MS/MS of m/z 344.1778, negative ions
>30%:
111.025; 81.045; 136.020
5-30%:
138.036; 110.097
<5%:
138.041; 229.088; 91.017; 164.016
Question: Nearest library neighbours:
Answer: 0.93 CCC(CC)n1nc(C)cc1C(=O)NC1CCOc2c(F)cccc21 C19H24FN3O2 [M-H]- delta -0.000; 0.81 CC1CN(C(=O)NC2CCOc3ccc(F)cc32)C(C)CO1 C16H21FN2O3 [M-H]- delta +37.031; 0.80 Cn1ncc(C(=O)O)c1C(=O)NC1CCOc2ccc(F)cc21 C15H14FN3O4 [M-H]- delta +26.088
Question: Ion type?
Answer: [M-H]-
Question: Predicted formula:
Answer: C19H24FN3O2
Question: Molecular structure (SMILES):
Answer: CCC(CC)n1nc(C)cc1C(=O)NC1CCOc2ccc(F)cc21
Question: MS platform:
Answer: Bruker timsTOF Pro 2
Question: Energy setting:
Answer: 60 eV
Question: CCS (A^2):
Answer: 208.8
